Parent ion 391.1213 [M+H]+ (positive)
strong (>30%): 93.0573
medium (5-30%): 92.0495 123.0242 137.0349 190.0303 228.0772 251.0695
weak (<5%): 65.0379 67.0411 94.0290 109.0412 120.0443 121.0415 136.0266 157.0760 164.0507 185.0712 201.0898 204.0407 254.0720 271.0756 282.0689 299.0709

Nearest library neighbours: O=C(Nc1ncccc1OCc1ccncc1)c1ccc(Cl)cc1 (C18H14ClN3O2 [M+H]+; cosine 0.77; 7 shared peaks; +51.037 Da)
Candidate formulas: C21H15FN4O3 (+3.1 ppm), C17H20F2O8 (+3.6 ppm), C12H23FN2O9S (+8.2 ppm); 159 CHNOPSFCl formulas within 10 ppm
Based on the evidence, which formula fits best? C21H15FN4O3
Major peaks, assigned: 190.0303 C10H5FNO2+, 137.0349 C6H5N2O2+, 92.0495 C6H6N+
Elucidated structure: c1cnccc1COc1cccnc1NC(=O)c1cc(-c2ccccc2F)on1
Which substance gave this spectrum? 5-(2-fluorophenyl)-N-{3-[(pyridin-4-yl)methoxy]pyridin-2-yl}-1,2-oxazole-3-carboxamide
Which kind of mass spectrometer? Bruker timsTOF Pro 2
Energy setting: 40 eV
Collision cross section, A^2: 196.0
